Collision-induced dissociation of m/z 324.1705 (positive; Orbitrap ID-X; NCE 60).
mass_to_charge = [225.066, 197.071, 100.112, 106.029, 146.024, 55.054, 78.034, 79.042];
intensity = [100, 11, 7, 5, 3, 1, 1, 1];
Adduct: [M+H]+
Formula: C19H21N3O2
Smiles: O=C(Nc1ccccc1C(=O)N1CCCCCC1)c1ccncc1
